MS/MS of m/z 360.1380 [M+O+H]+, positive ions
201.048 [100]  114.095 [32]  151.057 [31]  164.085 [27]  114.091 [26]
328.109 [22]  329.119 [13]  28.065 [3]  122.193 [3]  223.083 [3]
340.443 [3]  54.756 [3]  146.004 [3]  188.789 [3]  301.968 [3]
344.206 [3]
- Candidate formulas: C9H23FN7O2PS (+0.7 ppm), C11H21N9S2 (-0.9 ppm), C18H21N3O2S (+1.1 ppm), C13H22ClN7S (+3.5 ppm), C15H25N3O2S2 (-8.8 ppm); 58 CHNOPSFCl formulas within 10 ppm
- Formula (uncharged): C18H21N3O2S
- Sum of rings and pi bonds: 10
- Library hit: (2S,4S)-4-methyl-N-{[3-(2-methyl-1,3-thiazol-4-yl)phenyl]methyl}-6-oxopiperidine-2-carboxamide
- Translate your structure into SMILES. Cc1nc(-c2cccc(CNC(=O)C3CC(C)CC(=O)N3)c2)cs1
- Instrument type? Bruker timsTOF Pro 2
- CE: 20/40/60 eV combined
- CCS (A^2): 186.7
